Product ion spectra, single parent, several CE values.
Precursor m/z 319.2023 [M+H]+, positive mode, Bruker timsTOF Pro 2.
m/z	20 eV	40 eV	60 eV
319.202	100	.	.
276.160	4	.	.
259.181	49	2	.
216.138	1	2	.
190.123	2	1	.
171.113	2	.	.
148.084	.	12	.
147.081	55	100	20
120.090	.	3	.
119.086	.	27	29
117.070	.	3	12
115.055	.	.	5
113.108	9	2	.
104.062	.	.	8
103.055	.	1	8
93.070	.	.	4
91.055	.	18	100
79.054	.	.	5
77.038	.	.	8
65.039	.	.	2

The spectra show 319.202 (C18H27N2O3+) as the strongest signal at low energy, with 91.055 (C7H7+) taking its place at high energy.
Question: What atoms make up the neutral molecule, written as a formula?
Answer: C18H26N2O3
Question: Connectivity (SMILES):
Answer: CC(C)c1cccc(C(=O)N2CCN(C(C)CC(=O)O)CC2)c1
